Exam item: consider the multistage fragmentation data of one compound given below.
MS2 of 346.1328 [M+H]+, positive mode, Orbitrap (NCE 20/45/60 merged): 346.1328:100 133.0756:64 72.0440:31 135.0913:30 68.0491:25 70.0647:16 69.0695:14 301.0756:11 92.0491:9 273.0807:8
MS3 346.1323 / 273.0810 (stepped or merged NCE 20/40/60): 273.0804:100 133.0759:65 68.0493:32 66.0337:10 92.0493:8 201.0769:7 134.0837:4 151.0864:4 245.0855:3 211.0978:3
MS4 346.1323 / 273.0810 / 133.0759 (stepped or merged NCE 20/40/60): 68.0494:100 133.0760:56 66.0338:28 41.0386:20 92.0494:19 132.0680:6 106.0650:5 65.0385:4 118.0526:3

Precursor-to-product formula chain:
C16H20N5O2S+, minus C3H7NO gives C13H13N4OS+, minus C5H4N2OS gives C8H9N2+
Q: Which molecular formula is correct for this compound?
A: C16H19N5O2S
Q: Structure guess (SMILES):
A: Cc1cc(C(=O)Nc2nc(C)c(C(=O)N(C)C)s2)nc(C2CC2)n1
